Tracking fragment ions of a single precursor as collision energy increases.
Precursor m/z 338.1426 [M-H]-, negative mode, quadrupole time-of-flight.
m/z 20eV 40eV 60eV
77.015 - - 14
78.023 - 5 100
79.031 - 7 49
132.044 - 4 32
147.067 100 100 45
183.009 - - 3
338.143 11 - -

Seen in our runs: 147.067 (C7H7N4-) tops the low-energy scan, 78.023 (C4H2N2-) tops the high-energy scan.
Fragments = 147.067 C7H7N4-, 78.023 C4H2N2-
Formula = C18H18FN5O
Smiles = Cc1nc2ccc(NC(=O)NC3CC(c4cccc(F)c4)C3)cn2n1
